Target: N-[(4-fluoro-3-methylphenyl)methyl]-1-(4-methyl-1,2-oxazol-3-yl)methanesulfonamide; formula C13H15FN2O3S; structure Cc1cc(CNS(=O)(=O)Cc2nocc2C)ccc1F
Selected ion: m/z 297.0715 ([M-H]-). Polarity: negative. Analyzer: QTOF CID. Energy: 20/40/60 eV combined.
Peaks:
297.0715 -- 94 / 233.1096 -- 79 / 202.0342 -- 40 / 201.0266 -- 4 / 184.0239 -- 4 / 123.0618 -- 100 / 82.0298 -- 5 / 63.9623 -- 7
Ion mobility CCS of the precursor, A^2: 167.4
